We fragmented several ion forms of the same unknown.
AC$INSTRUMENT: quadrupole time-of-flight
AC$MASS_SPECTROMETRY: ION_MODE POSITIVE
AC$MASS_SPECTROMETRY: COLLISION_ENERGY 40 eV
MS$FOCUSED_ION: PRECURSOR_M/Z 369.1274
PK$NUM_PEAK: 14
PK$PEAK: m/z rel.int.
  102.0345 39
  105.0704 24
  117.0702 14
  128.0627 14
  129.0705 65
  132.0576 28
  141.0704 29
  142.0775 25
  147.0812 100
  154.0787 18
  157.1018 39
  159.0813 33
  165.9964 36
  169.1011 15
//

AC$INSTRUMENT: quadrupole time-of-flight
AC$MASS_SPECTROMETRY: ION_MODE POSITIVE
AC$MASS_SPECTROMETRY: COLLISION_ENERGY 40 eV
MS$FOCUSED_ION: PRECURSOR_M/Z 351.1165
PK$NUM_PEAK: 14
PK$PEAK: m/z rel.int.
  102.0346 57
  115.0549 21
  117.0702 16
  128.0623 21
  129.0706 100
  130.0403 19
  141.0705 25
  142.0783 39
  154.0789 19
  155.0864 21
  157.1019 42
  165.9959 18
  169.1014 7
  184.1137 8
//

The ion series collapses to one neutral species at 368.1201 from 369.1274 as [M+H]+; 368.1198 from 351.1165 as [M+H-H2O]+.
Predicted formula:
C20H20N2O3S
Identify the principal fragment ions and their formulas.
from the [M+H]+ precursor, 165.9964 C7H4NO2S+; 157.1018 C12H13+; 147.0812 C10H11O+; 129.0705 C10H9+; 102.0345 C7H4N+
Deduced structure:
N#Cc1cccc(S(=O)(=O)N2CCC3(CC2)OCCc2ccccc23)c1
